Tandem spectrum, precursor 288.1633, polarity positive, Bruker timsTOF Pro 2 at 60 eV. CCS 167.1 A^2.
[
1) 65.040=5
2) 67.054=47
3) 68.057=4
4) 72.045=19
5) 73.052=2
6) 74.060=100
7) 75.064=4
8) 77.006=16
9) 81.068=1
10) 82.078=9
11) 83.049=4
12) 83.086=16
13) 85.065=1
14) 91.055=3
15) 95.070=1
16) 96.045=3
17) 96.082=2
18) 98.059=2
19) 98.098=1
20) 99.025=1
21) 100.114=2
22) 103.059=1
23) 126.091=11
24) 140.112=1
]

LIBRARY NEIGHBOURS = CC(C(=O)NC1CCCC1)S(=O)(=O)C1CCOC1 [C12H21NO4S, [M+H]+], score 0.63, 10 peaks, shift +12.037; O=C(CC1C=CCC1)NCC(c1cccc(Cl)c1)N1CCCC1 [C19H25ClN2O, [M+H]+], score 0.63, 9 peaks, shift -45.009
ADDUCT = [M+H]+
CANDIDATE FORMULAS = C14H25NO3S (+1.8 ppm), C10H24F2N3O2P (-4.9 ppm), C11H23F2NO5 (+5.6 ppm), C12H22FN5S (-6.9 ppm), C14H22FNO4 (+9.5 ppm); 11 CHNOPSFCl formulas within 10 ppm
FORMULA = C14H25NO3S
SMILES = CC1OCCC1S(=O)C(C)C(=O)NC1CCCCC1
